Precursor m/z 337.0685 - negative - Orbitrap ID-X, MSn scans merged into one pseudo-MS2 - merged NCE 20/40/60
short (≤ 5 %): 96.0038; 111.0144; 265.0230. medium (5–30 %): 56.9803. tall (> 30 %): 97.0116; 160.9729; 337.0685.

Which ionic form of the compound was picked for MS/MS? [M-H]-
Possible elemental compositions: C15H18N2O3S2 (-0.3 ppm), C14H20ClFO4S (+0.9 ppm), C13H19ClO8 (-3.2 ppm); 54 CHNOPSFCl formulas within 5 ppm
What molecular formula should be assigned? C15H18N2O3S2
Precursor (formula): C15H17N2O3S2-
Peak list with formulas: 160.9729 C5H5O2S2-; 97.0116 C5H5S-; 96.0038 C5H4S-
Identify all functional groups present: amide; aniline nitrogen; sulfonamide; benzene ring; thiophene
Please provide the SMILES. N(C)(C)C(=O)Cc1ccc(NS(=O)(=O)c2ccc(C)s2)cc1
